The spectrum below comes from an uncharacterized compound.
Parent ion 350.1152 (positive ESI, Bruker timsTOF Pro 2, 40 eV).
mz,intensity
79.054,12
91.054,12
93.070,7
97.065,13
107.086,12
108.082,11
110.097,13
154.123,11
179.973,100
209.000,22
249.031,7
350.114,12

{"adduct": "[M+H]+", "formula": "C14H18F3N3O2S", "smiles": "NCC1CN(C(=O)c2csc(C(F)(F)F)n2)CC12CCOCC2"}
